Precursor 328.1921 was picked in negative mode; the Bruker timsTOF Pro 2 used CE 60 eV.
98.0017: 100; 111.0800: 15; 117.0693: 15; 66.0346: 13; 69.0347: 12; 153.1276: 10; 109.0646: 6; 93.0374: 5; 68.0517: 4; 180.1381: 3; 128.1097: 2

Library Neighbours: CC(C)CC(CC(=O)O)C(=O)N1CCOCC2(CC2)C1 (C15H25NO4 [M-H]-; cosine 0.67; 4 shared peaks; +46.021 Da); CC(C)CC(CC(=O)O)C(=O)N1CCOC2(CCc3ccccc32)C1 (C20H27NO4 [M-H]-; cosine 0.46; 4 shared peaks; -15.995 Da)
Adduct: [M-H]-
Candidate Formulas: C12H29ClFN5O2 (0.0 ppm), C11H29FN5O3P (+0.5 ppm), C20H27NO3 (+0.9 ppm), C18H29F2NS (+1.5 ppm), C14H28N5O2P (+4.0 ppm); 19 CHNOPSFCl formulas within 10 ppm
Formula: C20H27NO3
Smiles: CC(C)CC(CC(=O)O)C(=O)N1CC2CC(c3ccccc3)C2C1
